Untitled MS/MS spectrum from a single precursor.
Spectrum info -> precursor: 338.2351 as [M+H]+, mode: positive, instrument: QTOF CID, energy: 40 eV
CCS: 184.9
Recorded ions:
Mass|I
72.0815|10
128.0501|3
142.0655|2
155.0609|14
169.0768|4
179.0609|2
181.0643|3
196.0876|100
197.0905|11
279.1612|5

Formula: C20H27N5
Smiles: CCN(C)CC1CCN(Cc2c(C#N)c(C)nn2-c2ccccc2)C1
